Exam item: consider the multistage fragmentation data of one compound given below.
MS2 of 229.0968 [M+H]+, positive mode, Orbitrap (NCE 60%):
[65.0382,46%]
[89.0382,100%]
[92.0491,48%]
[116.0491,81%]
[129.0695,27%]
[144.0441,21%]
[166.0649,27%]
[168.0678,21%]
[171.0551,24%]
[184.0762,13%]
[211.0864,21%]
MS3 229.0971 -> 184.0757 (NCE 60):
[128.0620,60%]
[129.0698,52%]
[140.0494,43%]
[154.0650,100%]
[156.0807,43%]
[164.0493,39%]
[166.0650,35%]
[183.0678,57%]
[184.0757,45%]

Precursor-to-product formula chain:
C13H13N2O2+ -(CH3NO)-> C12H10NO+
FORMULA: C13H12N2O2
SMILES: O=C(O)c1ccccc1-n1ccc(C2CC2)n1
